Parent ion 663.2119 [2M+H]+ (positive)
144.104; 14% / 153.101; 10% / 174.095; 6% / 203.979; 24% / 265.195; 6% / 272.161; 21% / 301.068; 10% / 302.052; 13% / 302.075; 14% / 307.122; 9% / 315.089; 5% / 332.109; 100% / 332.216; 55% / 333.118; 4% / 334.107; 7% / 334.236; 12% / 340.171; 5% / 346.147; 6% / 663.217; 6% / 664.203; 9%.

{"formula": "C13H21N3O3S2", "smiles": "CNCC1CCN(C(=O)c2cc(S(N)(=O)=O)c(C)s2)CC1", "instrument": "Bruker timsTOF Pro 2", "collision_energy": "stepped 20/40/60 eV", "ccs": "238.1"}
